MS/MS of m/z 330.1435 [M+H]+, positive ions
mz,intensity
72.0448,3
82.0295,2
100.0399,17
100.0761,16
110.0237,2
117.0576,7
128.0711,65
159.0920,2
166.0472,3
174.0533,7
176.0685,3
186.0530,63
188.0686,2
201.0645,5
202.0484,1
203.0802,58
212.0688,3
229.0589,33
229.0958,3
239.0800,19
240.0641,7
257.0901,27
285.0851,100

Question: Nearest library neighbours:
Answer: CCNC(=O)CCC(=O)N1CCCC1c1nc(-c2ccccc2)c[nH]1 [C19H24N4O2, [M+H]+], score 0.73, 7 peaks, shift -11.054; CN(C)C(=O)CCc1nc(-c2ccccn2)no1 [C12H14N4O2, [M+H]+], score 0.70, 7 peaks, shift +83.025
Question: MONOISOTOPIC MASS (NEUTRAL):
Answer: 329.1351
Question: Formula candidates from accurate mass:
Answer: C18H20FN3S (+0.1 ppm), C10H16FN9O3 (+0.6 ppm), C15H18F3N3O2 (+3.4 ppm), C9H21ClFN7O3 (-4.9 ppm); 47 CHNOPSFCl formulas within 10 ppm
Question: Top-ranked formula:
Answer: C15H18F3N3O2
Question: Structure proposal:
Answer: CCNC(=O)CCC(=O)N1CCc2ncc(C(F)(F)F)cc2C1
Question: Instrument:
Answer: Bruker timsTOF Pro 2
Question: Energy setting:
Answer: 40 eV
Question: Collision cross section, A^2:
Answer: 177.8
